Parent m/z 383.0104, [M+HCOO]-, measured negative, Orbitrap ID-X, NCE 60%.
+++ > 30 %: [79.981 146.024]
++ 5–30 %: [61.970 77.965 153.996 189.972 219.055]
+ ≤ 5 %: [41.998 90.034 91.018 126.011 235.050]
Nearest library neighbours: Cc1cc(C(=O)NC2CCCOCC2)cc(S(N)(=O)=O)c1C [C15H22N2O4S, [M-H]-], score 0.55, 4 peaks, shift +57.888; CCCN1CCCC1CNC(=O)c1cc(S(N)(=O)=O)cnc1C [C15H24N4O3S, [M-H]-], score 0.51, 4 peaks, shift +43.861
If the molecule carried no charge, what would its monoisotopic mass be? 338.0128
Candidate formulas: C11H13F2N2O2PS2 (-0.6 ppm), C17H8Cl2N4 (-1.2 ppm), C14H11ClN2O4S (-1.8 ppm), C9H11ClF4N2O3S (+2.1 ppm); 67 CHNOPSFCl formulas within 5 ppm
Deduce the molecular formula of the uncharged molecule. C14H11ClN2O4S
Q: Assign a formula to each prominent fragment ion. 90.034 C6H4N-; 79.981 H2NO2S-; 77.965 NO2S-; 61.970 NOS-; 41.998 CNO-
Neutral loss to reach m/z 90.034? C9H8ClNO6S
Do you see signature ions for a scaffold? 41.998 = cyanate
Class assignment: Organoheterocyclic compounds > Isoindoles and derivatives > Isoindolines
Annotation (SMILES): NS(=O)(=O)c1cc(C2(O)NC(=O)c3ccccc32)ccc1Cl
Proposed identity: chlorthalidone
